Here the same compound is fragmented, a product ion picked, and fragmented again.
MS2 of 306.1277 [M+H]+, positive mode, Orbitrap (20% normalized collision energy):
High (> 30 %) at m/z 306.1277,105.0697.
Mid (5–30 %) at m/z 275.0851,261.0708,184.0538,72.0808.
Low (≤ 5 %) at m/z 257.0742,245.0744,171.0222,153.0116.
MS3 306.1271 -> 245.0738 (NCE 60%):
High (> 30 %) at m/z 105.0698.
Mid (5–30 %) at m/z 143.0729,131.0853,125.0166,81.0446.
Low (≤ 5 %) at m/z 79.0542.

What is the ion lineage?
C15H20N3O2S+ -(C2H7NO)-> C13H13N2OS+
Formula: C15H19N3O2S
Smiles: c1ccc(C)c(CSc2ncc(CO)n2CC(=O)NC)c1
